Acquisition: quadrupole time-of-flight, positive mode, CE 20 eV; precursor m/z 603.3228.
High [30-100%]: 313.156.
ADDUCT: [2M+Na]+
FORMULA: C13H26N2O3S
RDBE: 2
